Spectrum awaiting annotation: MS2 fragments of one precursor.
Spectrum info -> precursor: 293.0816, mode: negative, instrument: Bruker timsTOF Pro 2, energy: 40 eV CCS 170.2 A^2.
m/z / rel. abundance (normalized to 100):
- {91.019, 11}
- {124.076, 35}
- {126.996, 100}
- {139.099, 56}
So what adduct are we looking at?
[M-H]-
Q: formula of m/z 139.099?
C6H11N4-
Which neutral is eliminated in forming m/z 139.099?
C7H3ClO2
Candidate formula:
C13H15ClN4O2
How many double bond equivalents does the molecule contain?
8
Does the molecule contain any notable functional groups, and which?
amide, phenol, benzene ring, aryl chloride
Structural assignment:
Clc1cccc(O)c1C(=O)Nc1nc(C(C)C)nn1C
